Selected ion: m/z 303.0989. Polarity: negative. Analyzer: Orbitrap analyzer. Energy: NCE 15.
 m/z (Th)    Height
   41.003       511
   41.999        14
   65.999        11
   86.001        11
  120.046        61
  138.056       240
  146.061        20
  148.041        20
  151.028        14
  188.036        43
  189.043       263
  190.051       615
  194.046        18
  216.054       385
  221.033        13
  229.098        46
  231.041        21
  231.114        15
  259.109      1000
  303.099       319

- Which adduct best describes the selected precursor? [M-H]-
- Calc. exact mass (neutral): 304.1059
- Can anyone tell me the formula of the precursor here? C15H15N2O5-
- Fragment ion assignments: 259.109 C14H15N2O3-, 229.098 C13H13N2O2-, 216.054 C11H8N2O3-, 190.051 C10H8NO3-, 189.043 C10H7NO3-, 138.056 C7H8NO2-, 120.046 C7H6NO-, 41.003 C2HO-
- m/z 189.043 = C10H7NO3-
- Losses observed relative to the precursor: CO2 (carbon dioxide) to 259.109
- What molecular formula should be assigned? C15H16N2O5
- rdbe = 9
- Does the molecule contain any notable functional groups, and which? carboxylic acid, amide, furan
- Structure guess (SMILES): CC(C)c1cc(C(=O)N2CCc3occc3C2C(=O)O)on1
